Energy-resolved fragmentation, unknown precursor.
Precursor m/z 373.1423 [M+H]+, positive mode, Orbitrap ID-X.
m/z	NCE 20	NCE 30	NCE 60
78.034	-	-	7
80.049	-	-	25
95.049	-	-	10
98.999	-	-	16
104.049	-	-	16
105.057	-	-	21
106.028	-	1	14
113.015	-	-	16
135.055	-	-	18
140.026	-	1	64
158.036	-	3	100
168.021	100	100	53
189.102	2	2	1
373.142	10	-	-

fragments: 168.021 C8H7ClNO+, 140.026 C7H7ClN+, 135.055 C7H7N2O+, 113.015 C6H6Cl+, 106.028 C6H4NO+, 105.057 C7H7N+, 104.049 C7H6N+, 80.049 C5H6N+
formula: C19H21ClN4O2
smiles: CNc1ccc(Cl)c(C(=O)NC2CCN(C(=O)c3ccncc3)CC2)c1
